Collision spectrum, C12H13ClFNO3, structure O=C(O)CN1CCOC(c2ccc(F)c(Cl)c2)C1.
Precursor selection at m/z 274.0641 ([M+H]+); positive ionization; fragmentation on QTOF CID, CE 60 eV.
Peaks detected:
mz | INTENSITY %
---: | ---:
148.057 | 100
182.018 | 26
143.007 | 24
101.039 | 13
133.046 | 9
121.046 | 9
120.038 | 7
155.007 | 7
CCS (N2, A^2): 164.1
